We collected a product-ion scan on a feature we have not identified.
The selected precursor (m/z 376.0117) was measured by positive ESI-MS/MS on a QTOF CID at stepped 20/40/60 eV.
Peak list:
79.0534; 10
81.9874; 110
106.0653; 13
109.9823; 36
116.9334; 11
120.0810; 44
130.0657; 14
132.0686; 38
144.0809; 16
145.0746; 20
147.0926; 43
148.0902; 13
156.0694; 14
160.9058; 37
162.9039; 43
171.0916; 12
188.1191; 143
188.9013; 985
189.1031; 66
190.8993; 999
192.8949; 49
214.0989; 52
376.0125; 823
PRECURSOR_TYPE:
[M+H]+
Identify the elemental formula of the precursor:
C16H15BrN3OS+
What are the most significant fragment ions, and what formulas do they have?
188.9013 C5H2BrOS+, 188.1191 C11H14N3+, 81.9874 C4H2S+
Which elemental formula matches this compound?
C16H14BrN3OS
What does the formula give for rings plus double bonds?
11
Compound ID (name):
3-bromo-N-[3-methyl-1-(4-methylphenyl)-1H-pyrazol-5-yl]thiophene-2-carboxamide
Tentative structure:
Cc1ccc(-n2nc(C)cc2NC(=O)c2sccc2Br)cc1
